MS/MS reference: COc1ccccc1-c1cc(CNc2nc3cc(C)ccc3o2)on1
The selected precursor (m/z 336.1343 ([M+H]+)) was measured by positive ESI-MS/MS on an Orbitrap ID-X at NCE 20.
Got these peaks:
124.0756  8.2
134.0600  4.2
146.0600  67.4
148.0756  8.8
149.0709  7.3
160.0757  3.8
161.0710  28.5
163.0866  11.3
174.0551  39.3
175.0867  6.5
188.0707  13.9
189.0659  12.0
203.0815  66.7
213.0660  3.5
255.1129  15.4
267.1129  3.7
288.0898  4.5
336.1342  100.0
